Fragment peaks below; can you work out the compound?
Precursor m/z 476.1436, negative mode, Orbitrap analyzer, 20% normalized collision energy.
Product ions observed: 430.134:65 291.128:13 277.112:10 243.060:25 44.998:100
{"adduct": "[M+HCOO]-", "formula": "C20H25N5O2S2", "smiles": "O=C(CSc1ccc(N2CCCC(C(=O)NC3CC3)C2)nn1)NCc1cccs1", "name": "N-CYCLOPROPYL-1-{6-[({[(THIOPHEN-2-YL)METHYL]CARBAMOYL}METHYL)SULFANYL]PYRIDAZIN-3-YL}PIPERIDINE-3-CARBOXAMIDE"}
